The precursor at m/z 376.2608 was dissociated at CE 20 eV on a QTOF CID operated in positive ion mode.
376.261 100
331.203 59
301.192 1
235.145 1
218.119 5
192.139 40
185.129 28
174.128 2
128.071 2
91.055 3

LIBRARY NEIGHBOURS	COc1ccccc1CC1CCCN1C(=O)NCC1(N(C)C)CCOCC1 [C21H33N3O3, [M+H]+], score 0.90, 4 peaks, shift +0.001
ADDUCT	[M+H]+
NEUTRAL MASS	375.2522
CANDIDATE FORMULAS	C18H34FN3O4 (+0.5 ppm), C21H33N3O3 (+3.5 ppm), C21H36ClF2N (+8.2 ppm); 20 CHNOPSFCl formulas within 10 ppm
FORMULA	C21H33N3O3
SMILES	CN(C)C1(CNC(=O)N2CCC(COCc3ccccc3)C2)CCOCC1
